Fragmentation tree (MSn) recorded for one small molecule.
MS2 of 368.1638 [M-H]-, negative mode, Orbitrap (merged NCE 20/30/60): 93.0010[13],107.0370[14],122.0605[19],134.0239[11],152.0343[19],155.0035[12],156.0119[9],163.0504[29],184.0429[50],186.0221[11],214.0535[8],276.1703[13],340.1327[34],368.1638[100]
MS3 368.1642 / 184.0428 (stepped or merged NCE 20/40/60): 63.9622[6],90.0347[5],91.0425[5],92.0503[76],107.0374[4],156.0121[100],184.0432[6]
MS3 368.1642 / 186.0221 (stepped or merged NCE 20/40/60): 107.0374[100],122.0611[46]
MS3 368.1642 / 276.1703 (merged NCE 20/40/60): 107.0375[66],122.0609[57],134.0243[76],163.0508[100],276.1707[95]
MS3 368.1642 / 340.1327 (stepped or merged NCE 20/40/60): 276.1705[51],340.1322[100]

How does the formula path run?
C17H26N3O4S-, minus C9H16N2O2 gives C8H10NO2S-
C17H26N3O4S-, minus C10H18N2O gives C7H8NO3S-
C17H26N3O4S-, minus C2H4O2S gives C15H22N3O2-
C17H26N3O4S-, minus C2H4 gives C15H22N3O4S-
formula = C17H27N3O4S
class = Benzenoids > Benzene and substituted derivatives > Benzoic acids and derivatives
smiles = CCN1CCCC1CNC(=O)c1cc(S(=O)(=O)CC)c(N)cc1OC
name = amisulpride
